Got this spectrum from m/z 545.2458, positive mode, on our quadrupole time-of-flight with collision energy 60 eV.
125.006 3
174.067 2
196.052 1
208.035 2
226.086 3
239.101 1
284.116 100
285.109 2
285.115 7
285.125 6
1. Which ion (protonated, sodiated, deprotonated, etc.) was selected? [2M+Na]+
2. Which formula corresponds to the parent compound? C14H16FN3O
3. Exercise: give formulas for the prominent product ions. 284.116 C14H16FN3NaO+
4. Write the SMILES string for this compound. Cc1ccc(NC(=O)c2ccn(C(C)C)n2)c(F)c1
